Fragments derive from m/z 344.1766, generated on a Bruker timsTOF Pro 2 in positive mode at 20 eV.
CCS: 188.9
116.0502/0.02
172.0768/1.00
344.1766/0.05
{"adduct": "[M+H]+", "neutral_mass": "343.1685", "formula": "C22H21N3O", "precursor_ion": "C22H22N3O+", "smiles": "CCn1cc(C(=O)N(Cc2ccc(C#N)cc2)C2CC2)c2ccccc21"}
